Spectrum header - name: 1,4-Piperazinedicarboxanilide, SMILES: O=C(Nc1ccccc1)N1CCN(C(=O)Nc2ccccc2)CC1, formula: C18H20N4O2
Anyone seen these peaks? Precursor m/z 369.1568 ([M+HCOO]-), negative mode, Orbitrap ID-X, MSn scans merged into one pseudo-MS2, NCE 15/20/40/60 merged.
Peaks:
over 30%: 204.114 [C11H14N3O-]. 5 to 30%: 41.998 [CNO-]	118.030 [C7H4NO-]	323.150 [C18H19N4O2-]. up to 5%: 56.050 [C3H6N-]	81.046 [C4H5N2-]	92.050 [C6H6N-].
